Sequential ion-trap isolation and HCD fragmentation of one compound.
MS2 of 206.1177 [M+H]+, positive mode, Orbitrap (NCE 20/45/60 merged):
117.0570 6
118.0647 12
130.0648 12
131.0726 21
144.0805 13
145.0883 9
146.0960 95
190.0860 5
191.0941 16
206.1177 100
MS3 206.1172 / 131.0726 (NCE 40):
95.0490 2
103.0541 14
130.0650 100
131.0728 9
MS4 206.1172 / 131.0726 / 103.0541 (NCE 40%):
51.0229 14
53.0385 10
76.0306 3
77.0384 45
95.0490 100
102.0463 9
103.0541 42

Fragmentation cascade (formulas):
C12H16NO2+, minus C3H7O2 gives C9H9N+, minus CH2N gives C8H7+
Q: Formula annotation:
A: C12H15NO2
Q: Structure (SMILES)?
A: CN(C)c1ccc(C2(C(=O)O)CC2)cc1
